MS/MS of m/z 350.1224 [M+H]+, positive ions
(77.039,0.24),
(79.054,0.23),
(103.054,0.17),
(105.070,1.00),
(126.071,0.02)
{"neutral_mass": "349.1148", "formula": "C18H20FNO3S", "smiles": "c1(NC(=O)CCS(=O)(=O)Cc2cccc(C)c2)cc(C)ccc1F", "instrument": "Bruker timsTOF Pro 2", "collision_energy": "60 eV", "ccs": "184.2"}
